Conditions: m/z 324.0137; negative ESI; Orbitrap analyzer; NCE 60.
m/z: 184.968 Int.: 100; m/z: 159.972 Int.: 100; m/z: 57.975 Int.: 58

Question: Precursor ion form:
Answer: [M-H]-
Question: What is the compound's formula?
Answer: C14H13Cl2N3S
Question: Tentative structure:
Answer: S=C(NCCc1ccccn1)Nc1ccc(Cl)c(Cl)c1
